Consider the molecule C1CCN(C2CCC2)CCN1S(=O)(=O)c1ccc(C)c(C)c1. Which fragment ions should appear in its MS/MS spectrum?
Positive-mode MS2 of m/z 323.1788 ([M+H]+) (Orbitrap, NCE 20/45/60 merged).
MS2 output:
intense [over 30%]: 323.1785
moderate [5 to 30%]: 44.0494	55.0541	58.0649	69.0570	70.0649	82.0649	83.0727	99.0915	209.0602	269.1325
faint [up to 5%]: 68.0493
